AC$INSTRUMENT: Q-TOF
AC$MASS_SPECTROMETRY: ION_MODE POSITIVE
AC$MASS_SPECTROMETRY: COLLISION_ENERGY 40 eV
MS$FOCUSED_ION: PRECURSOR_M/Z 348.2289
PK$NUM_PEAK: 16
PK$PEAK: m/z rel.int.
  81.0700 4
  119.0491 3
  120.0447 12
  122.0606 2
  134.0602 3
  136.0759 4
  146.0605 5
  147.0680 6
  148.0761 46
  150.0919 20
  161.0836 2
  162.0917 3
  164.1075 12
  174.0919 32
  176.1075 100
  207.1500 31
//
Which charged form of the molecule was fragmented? [M+H]+
What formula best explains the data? C19H29N3O3
Give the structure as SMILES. CCN1CC(CN(C)C(=O)NC2CCC(O)CC2)Oc2ccccc21
